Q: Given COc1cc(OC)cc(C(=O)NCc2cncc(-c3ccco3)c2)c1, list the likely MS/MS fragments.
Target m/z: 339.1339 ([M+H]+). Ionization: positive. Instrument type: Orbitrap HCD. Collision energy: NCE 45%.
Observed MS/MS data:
165.055 (1.00)  158.060 (0.40)  339.134 (0.27)  155.070 (0.23)  173.071 (0.11)  321.124 (0.06)  124.052 (0.05)  130.065 (0.04)
